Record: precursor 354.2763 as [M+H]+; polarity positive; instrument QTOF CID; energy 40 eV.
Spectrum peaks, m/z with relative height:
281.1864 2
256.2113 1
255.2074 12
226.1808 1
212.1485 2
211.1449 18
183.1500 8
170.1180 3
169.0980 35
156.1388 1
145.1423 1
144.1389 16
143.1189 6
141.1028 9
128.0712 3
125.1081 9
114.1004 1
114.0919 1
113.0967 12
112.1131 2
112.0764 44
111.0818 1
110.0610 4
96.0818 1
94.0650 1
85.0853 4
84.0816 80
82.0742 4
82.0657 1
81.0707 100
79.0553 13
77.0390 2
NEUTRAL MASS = 353.2678
FRAGMENTS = 211.1449 C11H19N2O2+, 169.0980 C8H13N2O2+, 112.0764 C6H10NO+, 84.0816 C5H10N+, 81.0707 C6H9+
DIAGNOSTIC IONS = 84.0816 = tetrahydropyridinium (piperidine type)
FORMULA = C19H35N3O3
SMILES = COC1CCC(N(C)C(=O)C2CCCN(C(=O)NCC(C)C)C2)CC1
